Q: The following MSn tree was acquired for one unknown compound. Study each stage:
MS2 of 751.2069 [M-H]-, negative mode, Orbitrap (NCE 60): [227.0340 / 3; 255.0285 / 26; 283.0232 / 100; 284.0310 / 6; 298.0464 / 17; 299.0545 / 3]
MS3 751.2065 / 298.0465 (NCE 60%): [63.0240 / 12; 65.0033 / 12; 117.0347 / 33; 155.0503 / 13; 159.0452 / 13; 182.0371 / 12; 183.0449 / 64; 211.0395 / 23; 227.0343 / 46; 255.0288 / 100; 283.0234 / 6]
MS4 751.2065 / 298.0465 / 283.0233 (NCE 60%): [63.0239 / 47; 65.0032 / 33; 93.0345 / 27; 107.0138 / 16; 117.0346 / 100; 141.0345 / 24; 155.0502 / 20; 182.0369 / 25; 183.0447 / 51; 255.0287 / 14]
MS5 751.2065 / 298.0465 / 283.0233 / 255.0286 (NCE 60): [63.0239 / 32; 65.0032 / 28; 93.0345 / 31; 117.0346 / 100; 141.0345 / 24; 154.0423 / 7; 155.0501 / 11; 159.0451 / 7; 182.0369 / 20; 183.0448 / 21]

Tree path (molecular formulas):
C34H39O19-, minus C18H29O13 gives C16H10O6-, minus CH3 gives C15H7O6-, minus CO gives C14H7O5-
{"formula": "C34H40O19", "class": "Flavonoid glycosides", "smiles": "COc1cc(O)c2c(=O)c(OC3OC(COC(=O)CC(C)(O)CC(=O)O)C(OC4OC(C)C(O)C(O)C4O)C(O)C3O)c(-c3ccc(O)cc3)oc2c1"}
